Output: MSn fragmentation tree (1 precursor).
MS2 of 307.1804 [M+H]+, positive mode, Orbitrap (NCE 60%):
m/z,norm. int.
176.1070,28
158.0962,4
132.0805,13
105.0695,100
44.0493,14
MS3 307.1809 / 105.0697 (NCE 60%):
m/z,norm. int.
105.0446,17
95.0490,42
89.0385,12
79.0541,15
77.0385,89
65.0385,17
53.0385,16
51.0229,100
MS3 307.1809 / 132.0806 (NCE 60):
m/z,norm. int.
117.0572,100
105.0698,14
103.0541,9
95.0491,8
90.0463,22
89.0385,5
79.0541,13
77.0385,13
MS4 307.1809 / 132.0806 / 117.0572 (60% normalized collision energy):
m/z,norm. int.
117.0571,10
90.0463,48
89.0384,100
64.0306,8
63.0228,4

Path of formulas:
C20H23N2O+, minus C12H14N2O gives C8H9+
C20H23N2O+, minus C11H13NO gives C9H10N+, minus CH3 gives C8H7N+
Suggest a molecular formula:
C20H22N2O
Structure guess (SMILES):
Cc1cccc(CC(=O)NCCn2c(C)cc3ccccc32)c1
